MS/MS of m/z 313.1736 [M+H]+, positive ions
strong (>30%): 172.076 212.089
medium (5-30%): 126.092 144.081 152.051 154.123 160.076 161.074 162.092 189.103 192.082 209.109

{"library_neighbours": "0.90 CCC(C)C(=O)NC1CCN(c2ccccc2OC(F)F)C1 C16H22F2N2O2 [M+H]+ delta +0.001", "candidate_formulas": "C10H25ClN6O3 (-4.3 ppm), C16H22F2N2O2 (+4.5 ppm), C21H22F2 (-8.4 ppm); 28 CHNOPSFCl formulas within 10 ppm", "formula": "C16H22F2N2O2", "fragments": "212.089 C11H12F2NO+, 209.109 C11H14FN2O+, 192.082 C11H11FNO+, 162.092 C10H12NO+, 160.076 C10H10NO+, 154.123 C9H16NO+, 126.092 C7H12NO+", "smiles": "CC(C)CC(=O)NC1CCN(c2ccccc2OC(F)F)C1", "instrument": "Bruker timsTOF Pro 2", "collision_energy": "40 eV"}
